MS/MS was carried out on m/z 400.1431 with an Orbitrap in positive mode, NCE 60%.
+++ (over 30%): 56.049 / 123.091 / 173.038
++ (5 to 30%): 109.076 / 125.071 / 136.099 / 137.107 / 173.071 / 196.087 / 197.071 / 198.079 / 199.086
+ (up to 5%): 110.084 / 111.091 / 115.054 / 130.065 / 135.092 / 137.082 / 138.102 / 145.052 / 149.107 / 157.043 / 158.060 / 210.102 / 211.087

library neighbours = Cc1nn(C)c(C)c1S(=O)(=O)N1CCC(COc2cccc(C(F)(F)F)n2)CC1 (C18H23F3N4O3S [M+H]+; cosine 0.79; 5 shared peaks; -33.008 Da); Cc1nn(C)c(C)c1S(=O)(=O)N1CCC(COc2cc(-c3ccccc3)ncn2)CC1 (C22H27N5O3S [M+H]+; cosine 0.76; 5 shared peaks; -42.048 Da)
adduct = [M+H]+
candidate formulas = C12H24F3NO10 (+1.5 ppm), C19H21N5O3S (-1.7 ppm), C10H20F2N9O4P (+3.6 ppm); 68 CHNOPSFCl formulas within 5 ppm
formula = C19H21N5O3S
smiles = c1cccc(-c2ccc(=O)n(C3CN(S(=O)(=O)c4c(C)nn(C)c4C)C3)n2)c1
